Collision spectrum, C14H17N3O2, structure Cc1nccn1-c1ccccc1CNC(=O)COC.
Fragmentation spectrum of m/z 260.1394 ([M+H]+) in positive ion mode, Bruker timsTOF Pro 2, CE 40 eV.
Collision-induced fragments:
77.039 (3), 103.055 (35), 118.066 (2), 130.066 (100), 157.076 (14), 169.077 (3), 170.084 (2), 171.092 (9), 183.092 (4), 260.140 (3)
